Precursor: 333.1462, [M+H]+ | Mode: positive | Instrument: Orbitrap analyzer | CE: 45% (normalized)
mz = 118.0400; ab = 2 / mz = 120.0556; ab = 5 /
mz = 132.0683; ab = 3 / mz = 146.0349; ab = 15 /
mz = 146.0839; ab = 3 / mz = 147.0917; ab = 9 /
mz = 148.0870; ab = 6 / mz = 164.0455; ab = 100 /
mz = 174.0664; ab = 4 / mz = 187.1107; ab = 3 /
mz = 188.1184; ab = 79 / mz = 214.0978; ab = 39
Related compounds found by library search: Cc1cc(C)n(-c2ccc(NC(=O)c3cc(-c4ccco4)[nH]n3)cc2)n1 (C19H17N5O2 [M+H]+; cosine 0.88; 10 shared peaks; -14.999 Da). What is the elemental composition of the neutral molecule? C18H16N6O. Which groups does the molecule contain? amide, benzene ring, pyridine, pyrazole. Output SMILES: Cc1cc(C)n(-c2ccc(NC(=O)c3[nH]nc4ncccc34)cc2)n1.
